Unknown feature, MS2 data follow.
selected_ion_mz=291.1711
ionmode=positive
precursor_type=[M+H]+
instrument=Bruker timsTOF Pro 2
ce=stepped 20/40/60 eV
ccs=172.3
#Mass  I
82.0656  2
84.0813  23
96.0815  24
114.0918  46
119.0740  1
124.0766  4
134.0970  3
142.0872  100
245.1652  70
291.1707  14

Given [M+H]+, one obtains M = 291.1711 - 1.0073 = 290.1638 Da.
Accurate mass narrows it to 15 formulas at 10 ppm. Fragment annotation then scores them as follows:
C13H23FN2O4 -1.2 ppm, 99%
C16H22N2O3 +2.7 ppm, 100%
C10H23N6O2P +6.2 ppm, 100%
C9H19FN8O2 +8.0 ppm, 100%
C11H20F2N6O -9.8 ppm, 100%
Result: C16H22N2O3 (+2.7 ppm, RDBE 7). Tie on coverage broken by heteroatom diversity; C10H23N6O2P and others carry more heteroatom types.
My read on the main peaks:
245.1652 C15H21N2O+, loss of formic acid (or H2O + CO) (CH2O2)
142.0872 C7H12NO2+, loss of C9H11NO
114.0918 C6H12NO+, loss of C10H11NO2
96.0815 C6H10N+, loss of C10H13NO3
84.0813 C5H10N+, loss of C11H13NO3
Here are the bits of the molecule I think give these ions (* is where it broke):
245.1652 *C1(C)CCCN1CC(=O)Nc1cc(C)cc(C)c1
142.0872 *CN1CCCC1(C)C(=O)O
114.0918 *C(=O)C1(C)CCCN1*
96.0815 *CN1CCCC1(*)C
Identified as Cc1cc(C)cc(NC(=O)CN2CCCC2(C)C(=O)O)c1 (molecular formula C16H22N2O3).
